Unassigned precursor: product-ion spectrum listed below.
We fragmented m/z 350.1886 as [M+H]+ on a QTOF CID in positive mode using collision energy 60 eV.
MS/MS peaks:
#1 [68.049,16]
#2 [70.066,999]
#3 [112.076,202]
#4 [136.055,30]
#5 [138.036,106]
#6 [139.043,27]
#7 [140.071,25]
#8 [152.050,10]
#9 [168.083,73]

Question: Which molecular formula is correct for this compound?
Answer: C18H24FN3O3
Question: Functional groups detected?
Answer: amide; methoxy; aniline nitrogen; benzene ring; piperazine; pyrrolidine; aryl fluoride
Question: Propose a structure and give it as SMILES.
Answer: COc1cc(F)ccc1N1CCN(C(=O)C2CCCN2C(C)=O)CC1
Question: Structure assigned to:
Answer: 1-{2-[4-(4-fluoro-2-methoxyphenyl)piperazine-1-carbonyl]pyrrolidin-1-yl}ethan-1-one
